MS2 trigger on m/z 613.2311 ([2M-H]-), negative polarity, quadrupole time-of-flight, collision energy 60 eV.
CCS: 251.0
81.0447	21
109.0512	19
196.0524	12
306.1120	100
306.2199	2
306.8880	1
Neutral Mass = 307.1200
Formula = C14H18ClN5O
Fragments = 306.1120 C14H17ClN5O-; 109.0512 C4H5N4-
Groups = amide; benzene ring; aryl chloride
Name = 3-(2-chlorophenyl)-2-methyl-N-[2-(1H-1,2,3,4-tetrazol-5-yl)propan-2-yl]propanamide
Smiles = CC(Cc1ccccc1Cl)C(=O)NC(C)(C)c1nn[nH]n1
